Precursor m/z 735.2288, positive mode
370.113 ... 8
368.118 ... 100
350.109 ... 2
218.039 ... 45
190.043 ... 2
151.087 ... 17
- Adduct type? [2M+H]+
- Write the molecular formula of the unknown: C18H17N5O2S
- What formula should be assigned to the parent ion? C36H35N10O4S2+
- Key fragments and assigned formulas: 218.039 C10H8N3OS+; 151.087 C8H11N2O+
- Which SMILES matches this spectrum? CC(=O)Nc1ccc(NC(=O)CSc2nnc(-c3ccccc3)[nH]2)cc1
- Instrument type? Bruker timsTOF Pro 2
- Collision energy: 40 eV
- Collision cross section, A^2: 250.8
